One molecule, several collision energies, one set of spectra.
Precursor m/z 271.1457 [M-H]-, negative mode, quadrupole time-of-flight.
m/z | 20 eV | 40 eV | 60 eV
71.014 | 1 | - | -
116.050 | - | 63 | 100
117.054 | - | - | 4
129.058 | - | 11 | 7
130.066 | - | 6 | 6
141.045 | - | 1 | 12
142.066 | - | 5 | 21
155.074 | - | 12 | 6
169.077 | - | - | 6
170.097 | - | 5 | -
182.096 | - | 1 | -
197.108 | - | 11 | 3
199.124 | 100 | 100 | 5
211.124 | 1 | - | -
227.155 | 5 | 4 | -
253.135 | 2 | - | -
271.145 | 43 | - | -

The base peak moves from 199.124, C13H15N2-, at the lowest energy to 116.050, C8H6N-, at the highest.
FRAGMENTS: 199.124 C13H15N2-; 197.108 C13H13N2-; 155.074 C11H9N-; 142.066 C10H8N-; 141.045 C9H5N2-; 129.058 C9H7N-; 116.050 C8H6N-
FORMULA: C16H20N2O2
SMILES: O=C(O)CCN1CCCCC1c1cc2ccccc2[nH]1
